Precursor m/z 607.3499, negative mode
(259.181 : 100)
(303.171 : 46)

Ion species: [2M-H]-
Neutral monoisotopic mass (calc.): 304.1787
Assigned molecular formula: C17H24N2O3
Moieties: carboxylic acid; amide; tertiary amine; benzene ring; piperidine
Deduced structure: CNC(=O)CC1CCN(C(C(=O)O)c2ccccc2C)CC1
Name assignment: 2-{4-[(methylcarbamoyl)methyl]piperidin-1-yl}-2-(2-methylphenyl)acetic acid
Instrument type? Bruker timsTOF Pro 2
Which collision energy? stepped 20/40/60 eV
Collision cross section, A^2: 254.9
